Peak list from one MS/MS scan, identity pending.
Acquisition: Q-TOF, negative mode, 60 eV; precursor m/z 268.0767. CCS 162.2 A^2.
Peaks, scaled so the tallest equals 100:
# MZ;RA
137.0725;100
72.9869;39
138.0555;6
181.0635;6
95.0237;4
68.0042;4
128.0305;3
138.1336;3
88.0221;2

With [M-H]- as the ion type, we get M = 268.0767 + 1.0073 = 269.0840.
Accurate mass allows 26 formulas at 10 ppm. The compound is C11H15N3O3S (+2.1 ppm, 6 rings plus double bonds).
Fragments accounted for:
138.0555 C7H8NO2-, loss of C4H6N2OS
128.0305 C4H6N3S-, loss of C7H8O3
Output: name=rac-(1R,3S)-3-[(5-ethyl-1,3,4-thiadiazol-2-yl)carbamoyl]cyclopentane-1-carboxylic acid; formula=C11H15N3O3S; smiles=CCc1nnc(NC(=O)C2CCC(C(=O)O)C2)s1
Chiral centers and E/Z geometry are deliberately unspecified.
